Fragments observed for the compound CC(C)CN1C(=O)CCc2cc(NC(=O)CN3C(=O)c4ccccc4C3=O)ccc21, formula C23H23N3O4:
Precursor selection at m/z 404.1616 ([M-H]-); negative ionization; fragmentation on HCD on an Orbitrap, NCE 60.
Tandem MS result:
41.9983 4 CNO-
102.0348 6 C7H4N-
132.0456 64 C8H6NO-
133.0296 7 C8H5O2-
140.0505 3 C10H6N-
146.0249 100 C8H4NO2-
159.0329 3 C9H5NO2-
160.0406 30 C9H6NO2-
164.0355 4
187.0521 2 C10H7N2O2-
